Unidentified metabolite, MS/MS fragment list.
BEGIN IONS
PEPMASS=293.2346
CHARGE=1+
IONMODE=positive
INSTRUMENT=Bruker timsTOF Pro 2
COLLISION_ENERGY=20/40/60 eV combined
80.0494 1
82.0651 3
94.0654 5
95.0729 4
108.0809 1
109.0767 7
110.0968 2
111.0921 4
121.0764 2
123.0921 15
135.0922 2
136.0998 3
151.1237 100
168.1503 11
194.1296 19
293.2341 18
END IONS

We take [M+H]+, so the intact neutral weighs 293.2346 - 1.0073 = 292.2273 Da.
Formula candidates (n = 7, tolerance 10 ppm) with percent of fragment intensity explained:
C13H29FN4O2 -0.4 ppm, 2%
C14H33N2O2P -2.2 ppm, 0%
C16H28N4O +3.5 ppm, 100%
C15H32O5 +8.0 ppm, 0%
C9H25FN10 +8.7 ppm, 15%
C16H28N4O (+3.5 ppm, RDBE 5) gives the best fit to the product ions.
Fragment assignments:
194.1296 C10H16N3O+, loss of C6H13N
168.1503 C9H18N3+, loss of C7H11NO
151.1237 C9H15N2+, loss of C7H14N2O
123.0921 C7H11N2+, loss of C9H18N2O
109.0767 C6H9N2+, loss of C10H20N2O
95.0729 C6H9N+, loss of C10H20N3O
94.0654 C6H8N+, loss of C10H21N3O
Likely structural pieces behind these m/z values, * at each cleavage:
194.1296 *C(=O)NC(C)Cc1c(C)nn(C)c1C
168.1503 *NC(C)Cc1c(C)nn(C)c1C
151.1237 *C(C)Cc1c(C)nn(C)c1C
123.0921 *Cc1c(C)nn(C)c1C
Our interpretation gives 1-(2-methylcyclopentyl)-3-[1-(1,3,5-trimethyl-1H-pyrazol-4-yl)propan-2-yl]urea (C16H28N4O): Cc1nn(C)c(C)c1CC(C)NC(=O)NC1CCCC1C
